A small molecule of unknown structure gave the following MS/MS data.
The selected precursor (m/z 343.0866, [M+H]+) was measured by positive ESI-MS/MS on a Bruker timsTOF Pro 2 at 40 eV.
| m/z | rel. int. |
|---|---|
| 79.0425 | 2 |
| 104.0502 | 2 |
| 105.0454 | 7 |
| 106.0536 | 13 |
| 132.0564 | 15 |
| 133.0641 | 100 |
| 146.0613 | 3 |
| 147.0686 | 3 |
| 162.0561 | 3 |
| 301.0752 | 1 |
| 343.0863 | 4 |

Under [M+H]+, neutral M equals 343.0866 - 1.0073 = 342.0793 Da.
Of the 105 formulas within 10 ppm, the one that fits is C16H14N4O3S (+1.9 ppm, RDBE 12).
Fragments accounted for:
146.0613 C9H8NO+, loss of C7H7N3O2S
133.0641 C9H9O+, loss of C7H6N4O2S
132.0564 C7H6N3+, loss of C9H9NO3S
So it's c1(S(=O)(=O)Nc2ccc3cn[nH]c3c2)ccc2c(c1)CCC(=O)N2, which fits C16H14N4O3S.
